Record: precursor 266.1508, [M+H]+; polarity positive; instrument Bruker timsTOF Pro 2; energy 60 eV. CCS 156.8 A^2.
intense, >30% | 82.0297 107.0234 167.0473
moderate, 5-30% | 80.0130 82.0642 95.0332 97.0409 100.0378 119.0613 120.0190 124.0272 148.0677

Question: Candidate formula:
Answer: C13H19N3O3
Question: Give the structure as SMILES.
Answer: COc1ncnc(OC)c1C(=O)N1CCC1C(C)C
